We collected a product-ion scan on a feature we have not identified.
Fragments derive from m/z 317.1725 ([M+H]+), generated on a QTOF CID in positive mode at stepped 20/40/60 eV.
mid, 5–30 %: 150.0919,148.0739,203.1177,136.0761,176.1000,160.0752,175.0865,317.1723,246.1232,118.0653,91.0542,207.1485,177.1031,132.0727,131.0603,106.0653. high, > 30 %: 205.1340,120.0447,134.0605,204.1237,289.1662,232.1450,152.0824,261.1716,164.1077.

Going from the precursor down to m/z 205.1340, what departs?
C3H4N4O
Formula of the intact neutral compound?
C15H20N6O2
rdbe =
9
Best-matching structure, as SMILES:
C1CN(C(=O)Cn2cnnn2)CCN1c1ccccc1OCC
